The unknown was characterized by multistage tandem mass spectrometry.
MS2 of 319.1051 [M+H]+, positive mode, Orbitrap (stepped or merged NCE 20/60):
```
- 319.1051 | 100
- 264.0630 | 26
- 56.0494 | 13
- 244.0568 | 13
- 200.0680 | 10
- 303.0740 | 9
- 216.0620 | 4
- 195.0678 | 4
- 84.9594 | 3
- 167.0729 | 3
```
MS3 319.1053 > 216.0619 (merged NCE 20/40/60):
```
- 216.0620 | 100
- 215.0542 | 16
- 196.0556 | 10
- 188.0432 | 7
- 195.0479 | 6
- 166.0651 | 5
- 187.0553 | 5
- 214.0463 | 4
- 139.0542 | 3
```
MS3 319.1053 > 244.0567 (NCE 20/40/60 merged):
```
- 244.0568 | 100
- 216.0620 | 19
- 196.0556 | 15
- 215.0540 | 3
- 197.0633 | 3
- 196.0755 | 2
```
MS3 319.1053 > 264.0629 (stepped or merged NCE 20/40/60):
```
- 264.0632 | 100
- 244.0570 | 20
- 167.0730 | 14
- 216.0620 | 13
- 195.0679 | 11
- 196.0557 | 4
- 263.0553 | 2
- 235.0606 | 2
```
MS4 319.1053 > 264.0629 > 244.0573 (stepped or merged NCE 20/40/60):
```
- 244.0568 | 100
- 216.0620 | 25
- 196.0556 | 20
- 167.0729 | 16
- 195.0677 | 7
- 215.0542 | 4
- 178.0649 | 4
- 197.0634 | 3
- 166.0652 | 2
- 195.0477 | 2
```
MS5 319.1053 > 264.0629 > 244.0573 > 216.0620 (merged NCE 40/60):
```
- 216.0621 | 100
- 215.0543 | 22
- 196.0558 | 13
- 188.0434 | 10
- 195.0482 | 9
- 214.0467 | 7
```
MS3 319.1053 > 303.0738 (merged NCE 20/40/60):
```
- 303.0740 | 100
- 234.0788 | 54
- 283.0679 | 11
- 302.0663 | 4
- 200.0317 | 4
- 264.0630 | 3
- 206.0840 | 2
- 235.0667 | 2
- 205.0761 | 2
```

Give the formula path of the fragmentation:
C17H14F3N2O+ -(CH4)-> C16H10F3N2O+
Question: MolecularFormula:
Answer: C17H13F3N2O
Question: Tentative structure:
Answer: CCc1nc(=O)c2ccccc2n1-c1cccc(C(F)(F)F)c1
Question: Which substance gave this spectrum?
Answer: 2-ethyl-1-[3-(trifluoromethyl)phenyl]-4(1H)-quinazolinone
